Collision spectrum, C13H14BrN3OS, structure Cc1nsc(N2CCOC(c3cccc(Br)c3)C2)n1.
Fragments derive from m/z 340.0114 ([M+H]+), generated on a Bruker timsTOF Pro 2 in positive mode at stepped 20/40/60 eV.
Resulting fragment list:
strong (>30%): 340.0121 [C13H15BrN3OS+]
medium (5-30%): 74.0068 101.0174 [C3H5N2S+] 117.0579 130.0659 [C9H8N+] 142.0443 [C5H8N3S+] 143.0739 [C10H9N+]
weak (<5%): 134.0191 149.0303 161.0838 [C10H11NO+] 168.9656 [C7H6Br+] 221.9794 253.9526
Collision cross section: 170.3
